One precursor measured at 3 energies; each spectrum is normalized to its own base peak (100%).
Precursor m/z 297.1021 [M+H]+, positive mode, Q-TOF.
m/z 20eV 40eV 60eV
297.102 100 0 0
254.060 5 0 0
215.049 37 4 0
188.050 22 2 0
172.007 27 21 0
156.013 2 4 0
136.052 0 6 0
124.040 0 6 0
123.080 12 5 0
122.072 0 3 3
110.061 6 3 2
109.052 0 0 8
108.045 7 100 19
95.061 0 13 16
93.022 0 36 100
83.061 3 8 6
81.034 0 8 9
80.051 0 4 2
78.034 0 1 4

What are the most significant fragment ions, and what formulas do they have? 215.049 C8H11N2O3S+; 188.050 C6H10N3O2S+; 172.007 C6H6NO3S+; 108.045 C6H6NO+; 95.061 C5H7N2+. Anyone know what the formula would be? C12H16N4O3S. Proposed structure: c1c(C)cnn1CCNS(=O)(=O)c1ccc(OC)nc1.
